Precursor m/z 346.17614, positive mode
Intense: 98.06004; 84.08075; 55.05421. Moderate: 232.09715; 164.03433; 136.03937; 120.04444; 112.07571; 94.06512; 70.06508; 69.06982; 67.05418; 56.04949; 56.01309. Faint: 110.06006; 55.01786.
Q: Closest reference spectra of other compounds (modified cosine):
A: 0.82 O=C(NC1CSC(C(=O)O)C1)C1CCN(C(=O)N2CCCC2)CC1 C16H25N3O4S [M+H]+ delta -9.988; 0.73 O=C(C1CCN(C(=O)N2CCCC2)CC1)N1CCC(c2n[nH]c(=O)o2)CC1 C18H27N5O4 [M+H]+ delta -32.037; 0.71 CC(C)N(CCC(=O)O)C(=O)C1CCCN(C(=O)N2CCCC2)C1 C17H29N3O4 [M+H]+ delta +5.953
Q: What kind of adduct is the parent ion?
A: [M+H]+
Q: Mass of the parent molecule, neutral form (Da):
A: 345.1689
Q: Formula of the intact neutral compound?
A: C18H23N3O4
Q: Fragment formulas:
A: 98.06004 C5H8NO+, 84.08075 C5H10N+, 55.05421 C4H7+
Q: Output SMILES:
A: O=C(O)c1ccc(NC(=O)C2CCN(C(=O)N3CCCC3)CC2)cc1
Q: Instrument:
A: Orbitrap ID-X
Q: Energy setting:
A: NCE 60
